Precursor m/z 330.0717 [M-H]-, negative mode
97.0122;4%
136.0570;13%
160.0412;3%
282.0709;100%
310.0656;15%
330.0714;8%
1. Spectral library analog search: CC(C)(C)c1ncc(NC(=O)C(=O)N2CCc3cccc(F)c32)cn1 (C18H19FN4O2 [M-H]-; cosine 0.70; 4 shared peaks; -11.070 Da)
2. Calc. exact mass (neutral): 331.0791
3. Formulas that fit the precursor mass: C16H14FN3O2S (-0.3 ppm), C10H22ClN3O3S2 (-0.4 ppm), C16H11F2N3O3 (+6.4 ppm), C12H14FN3O7 (-7.9 ppm); 76 CHNOPSFCl formulas within 10 ppm
4. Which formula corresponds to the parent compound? C16H14FN3O2S
5. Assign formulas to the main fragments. 310.0656 C16H12N3O2S-; 282.0709 C15H12N3OS-; 136.0570 C8H7FN-
6. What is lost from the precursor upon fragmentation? FH (hydrogen fluoride) to 310.0656
7. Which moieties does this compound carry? amide; benzene ring; thiazole; aryl fluoride
8. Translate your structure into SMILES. O=C(Nc1nc(C2CC2)cs1)C(=O)N1CCc2cccc(F)c21
9. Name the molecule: N-(4-cyclopropyl-1,3-thiazol-2-yl)-2-(7-fluoro-2,3-dihydro-1H-indol-1-yl)-2-oxoacetamide
10. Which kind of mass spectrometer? Bruker timsTOF Pro 2
11. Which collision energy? 20 eV
12. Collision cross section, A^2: 181.3
